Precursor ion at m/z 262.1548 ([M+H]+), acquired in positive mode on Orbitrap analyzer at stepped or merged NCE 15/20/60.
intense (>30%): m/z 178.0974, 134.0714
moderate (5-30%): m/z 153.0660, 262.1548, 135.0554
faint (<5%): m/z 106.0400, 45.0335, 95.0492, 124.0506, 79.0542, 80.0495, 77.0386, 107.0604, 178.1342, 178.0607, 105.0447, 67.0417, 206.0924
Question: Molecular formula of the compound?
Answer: C14H19N3O2
Question: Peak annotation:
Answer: 178.0974 C9H12N3O+, 135.0554 C7H7N2O+, 134.0714 C7H8N3+
Question: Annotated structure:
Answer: O=C(c1n[nH]c2c1CCC2)N1CCOCC1C1CC1
